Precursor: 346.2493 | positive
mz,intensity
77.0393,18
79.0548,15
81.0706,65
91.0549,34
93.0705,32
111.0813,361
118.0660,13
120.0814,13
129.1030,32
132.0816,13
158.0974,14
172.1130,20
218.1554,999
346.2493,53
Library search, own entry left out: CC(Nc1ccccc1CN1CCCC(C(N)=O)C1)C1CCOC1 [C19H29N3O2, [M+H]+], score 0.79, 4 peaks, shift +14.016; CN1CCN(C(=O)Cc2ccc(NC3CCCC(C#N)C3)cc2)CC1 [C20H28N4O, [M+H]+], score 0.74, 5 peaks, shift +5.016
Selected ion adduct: [M+H]+
Q: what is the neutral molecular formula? C20H31N3O2
Which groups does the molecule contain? amide, tertiary amine, aniline nitrogen, benzene ring, piperidine
Tentative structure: CC1(CNc2ccccc2CN2CCCC(C(N)=O)C2)CCOCC1
MS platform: Bruker timsTOF Pro 2
Which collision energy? stepped 20/40/60 eV
Collision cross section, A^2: 181.9
